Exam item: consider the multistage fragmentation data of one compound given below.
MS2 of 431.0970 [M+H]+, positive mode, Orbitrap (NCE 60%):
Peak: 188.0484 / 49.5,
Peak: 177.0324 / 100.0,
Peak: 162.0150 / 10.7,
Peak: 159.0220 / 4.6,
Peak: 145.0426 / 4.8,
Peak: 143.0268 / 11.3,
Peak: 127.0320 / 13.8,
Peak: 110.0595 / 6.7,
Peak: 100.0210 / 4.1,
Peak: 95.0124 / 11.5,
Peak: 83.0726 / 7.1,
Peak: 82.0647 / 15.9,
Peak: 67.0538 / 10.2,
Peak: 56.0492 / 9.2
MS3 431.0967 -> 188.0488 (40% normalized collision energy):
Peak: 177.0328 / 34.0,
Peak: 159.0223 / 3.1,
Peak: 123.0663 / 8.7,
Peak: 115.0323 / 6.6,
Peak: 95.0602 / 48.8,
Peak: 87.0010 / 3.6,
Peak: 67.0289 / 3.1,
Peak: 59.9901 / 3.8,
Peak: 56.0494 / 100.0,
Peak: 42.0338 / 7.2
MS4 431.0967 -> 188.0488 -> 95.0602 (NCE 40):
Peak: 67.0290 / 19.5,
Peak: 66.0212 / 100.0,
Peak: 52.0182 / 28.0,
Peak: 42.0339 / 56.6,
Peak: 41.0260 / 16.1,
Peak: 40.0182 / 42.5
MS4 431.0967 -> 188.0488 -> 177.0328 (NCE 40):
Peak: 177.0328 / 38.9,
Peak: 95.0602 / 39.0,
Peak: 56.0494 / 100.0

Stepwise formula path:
C15H23N6O3S3+ -(C9H13N3OS2)-> C6H10N3O2S+ -(CH3NO2S)-> C5H7N2+
- Chemical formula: C15H22N6O3S3
- Write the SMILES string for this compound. n1nc(SCC)sc1NC(=O)C1CCN(S(=O)(=O)c2cn(CC)cn2)CC1
- What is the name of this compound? 1-[(1-ETHYL-1H-IMIDAZOL-4-YL)SULFONYL]-N-[5-(ETHYLSULFANYL)-1,3,4-THIADIAZOL-2-YL]PIPERIDINE-4-CARBOXAMIDE
